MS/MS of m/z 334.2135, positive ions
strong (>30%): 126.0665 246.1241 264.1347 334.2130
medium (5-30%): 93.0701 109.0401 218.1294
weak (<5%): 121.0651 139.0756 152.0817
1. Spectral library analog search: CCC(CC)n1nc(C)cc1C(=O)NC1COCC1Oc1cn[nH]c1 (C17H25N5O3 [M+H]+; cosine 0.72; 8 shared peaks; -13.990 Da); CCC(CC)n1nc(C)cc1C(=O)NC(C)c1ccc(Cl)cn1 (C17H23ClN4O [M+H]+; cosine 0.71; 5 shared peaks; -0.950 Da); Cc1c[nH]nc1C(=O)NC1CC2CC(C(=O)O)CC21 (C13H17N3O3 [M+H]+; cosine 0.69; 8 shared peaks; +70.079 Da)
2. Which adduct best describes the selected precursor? [M+H]+
3. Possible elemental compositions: C18H27N3O3 (+2.9 ppm), C13H25F2N7O (-7.9 ppm), C15H28F5NO (-8.6 ppm); 18 CHNOPSFCl formulas within 10 ppm
4. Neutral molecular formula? C18H27N3O3
5. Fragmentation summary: 264.1347 C13H18N3O3+, 246.1241 C13H16N3O2+, 218.1294 C12H16N3O+, 126.0665 C5H8N3O+, 109.0401 C5H5N2O+
6. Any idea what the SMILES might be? CCC(CC)n1nc(C)cc1C(=O)NC1CC2CC(C(=O)O)CC21
7. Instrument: Bruker timsTOF Pro 2
8. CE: 20 eV
9. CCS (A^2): 186.7
